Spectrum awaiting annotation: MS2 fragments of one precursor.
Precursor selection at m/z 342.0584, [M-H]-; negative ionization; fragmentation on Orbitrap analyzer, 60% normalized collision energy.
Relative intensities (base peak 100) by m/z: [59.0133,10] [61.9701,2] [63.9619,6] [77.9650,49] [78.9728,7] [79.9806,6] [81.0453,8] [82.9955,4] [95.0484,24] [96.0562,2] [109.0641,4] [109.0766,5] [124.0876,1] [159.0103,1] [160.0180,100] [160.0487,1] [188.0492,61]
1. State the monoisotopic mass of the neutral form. 343.0660
2. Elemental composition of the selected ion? C13H16N3O4S2-
3. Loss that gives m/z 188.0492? C7H6O2S
4. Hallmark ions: 59.0133 = acetate or sugar cross-ring ion
5. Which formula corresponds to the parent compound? C13H17N3O4S2
6. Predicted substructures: carboxylic acid; sulfonamide; thiophene; imidazole
7. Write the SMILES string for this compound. CCn1cc(S(=O)(=O)NC(CC(=O)O)c2ccsc2)nc1C
